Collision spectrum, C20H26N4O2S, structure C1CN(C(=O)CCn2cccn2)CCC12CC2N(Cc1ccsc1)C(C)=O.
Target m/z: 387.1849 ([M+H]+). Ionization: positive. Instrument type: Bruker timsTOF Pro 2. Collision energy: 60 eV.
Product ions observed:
large (over 30%) | 97.011
medium (5 to 30%) | 69.045 123.056
small (up to 5%) | 99.007 108.082 110.098 126.038
Collision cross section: 191.3
